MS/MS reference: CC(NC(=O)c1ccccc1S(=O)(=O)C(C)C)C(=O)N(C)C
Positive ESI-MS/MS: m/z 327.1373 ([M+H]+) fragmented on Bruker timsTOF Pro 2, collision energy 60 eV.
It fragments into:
76.031[97] "C6H4+"
97.011[136] "C5H5S+"
104.026[443] "C7H4O+"
113.006[114] "C5H5OS+"
120.022[68]
121.028[73]
151.993[117] "C7H4O2S+"
168.996[1000] "C7H5O3S+"
CCS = 252.3
